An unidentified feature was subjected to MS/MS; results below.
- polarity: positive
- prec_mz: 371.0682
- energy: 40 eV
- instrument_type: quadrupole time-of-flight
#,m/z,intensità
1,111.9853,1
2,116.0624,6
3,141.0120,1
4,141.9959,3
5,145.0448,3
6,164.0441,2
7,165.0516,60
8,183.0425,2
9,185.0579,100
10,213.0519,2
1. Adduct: [M+H]+
2. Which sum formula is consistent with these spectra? C16H13F3N2O3S
3. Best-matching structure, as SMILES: O=C(O)c1csc(CNC(=O)C2(c3cccc(C(F)(F)F)c3)CC2)n1
